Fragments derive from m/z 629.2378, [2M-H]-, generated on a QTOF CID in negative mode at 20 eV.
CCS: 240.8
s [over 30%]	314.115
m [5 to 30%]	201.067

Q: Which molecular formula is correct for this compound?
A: C16H17N3O4
Q: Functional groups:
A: carboxylic acid, amide, benzene ring, morpholine, pyrazole
Q: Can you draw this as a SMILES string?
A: Cc1cc(C(=O)N2CCOCC2C(=O)O)ccc1-n1cccn1
